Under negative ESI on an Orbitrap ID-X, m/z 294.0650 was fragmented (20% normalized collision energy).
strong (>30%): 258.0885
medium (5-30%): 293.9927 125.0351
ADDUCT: [M+Cl]-
NEUTRAL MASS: 259.0957
FORMULA: C13H13N3O3
PRECURSOR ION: C13H13ClN3O3-
FRAGMENTS: 258.0885 C13H12N3O3-, 125.0351 C5H5N2O2-
NEUTRAL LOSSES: ClH (hydrogen chloride) to 258.0885
SMILES: CC(=O)c1c(N)n(Cc2ccccc2)c(=O)[nH]c1=O
